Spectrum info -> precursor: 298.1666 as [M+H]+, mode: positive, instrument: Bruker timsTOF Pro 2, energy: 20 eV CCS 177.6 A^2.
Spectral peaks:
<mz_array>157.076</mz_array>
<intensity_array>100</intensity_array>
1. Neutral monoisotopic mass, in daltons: 297.1590
2. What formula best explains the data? C16H19N5O
3. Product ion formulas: 157.076 C10H9N2+
4. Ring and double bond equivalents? 10
5. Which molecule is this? 5-(2-methylpropyl)-N-[(1-phenyl-1H-pyrazol-4-yl)methyl]-1,3,4-oxadiazol-2-amine
6. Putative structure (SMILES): CC(C)Cc1nnc(NCc2cnn(-c3ccccc3)c2)o1
